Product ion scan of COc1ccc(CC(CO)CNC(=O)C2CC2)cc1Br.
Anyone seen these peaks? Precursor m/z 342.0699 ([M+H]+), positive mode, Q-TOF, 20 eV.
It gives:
98.0612 = 3% (C5H8NO+); 159.0811 = 4% (C11H11O+); 160.0891 = 22% (C11H12O+); 198.9758 = 26% (C8H8BrO+); 239.0072 = 34% (C11H12BrO+); 256.0339 = 26% (C11H15BrNO+); 274.0442 = 100% (C11H17BrNO2+); 324.0600 = 91% (C15H19BrNO2+); 325.0436 = 5% (C15H18BrO3+); 342.0705 = 69% (C15H21BrNO3+)
